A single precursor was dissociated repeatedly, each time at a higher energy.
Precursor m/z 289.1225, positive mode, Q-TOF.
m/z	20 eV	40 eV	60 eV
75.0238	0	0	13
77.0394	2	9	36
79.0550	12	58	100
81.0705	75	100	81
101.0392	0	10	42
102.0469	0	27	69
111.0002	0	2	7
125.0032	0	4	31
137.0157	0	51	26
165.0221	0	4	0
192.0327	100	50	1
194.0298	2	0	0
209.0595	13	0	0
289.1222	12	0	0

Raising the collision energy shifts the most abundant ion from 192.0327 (C9H7ClN3+) to 79.0550 (C6H7+).
Adduct: [M+H]+
Fragments: 209.0595 C9H10ClN4+; 192.0327 C9H7ClN3+; 81.0705 C6H9+; 79.0550 C6H7+; 77.0394 C6H5+; 75.0238 C6H3+
Formula: C15H17ClN4
Smiles: C1(NCc2cnn(-c3ccc(Cl)cc3)n2)CCC2CC21
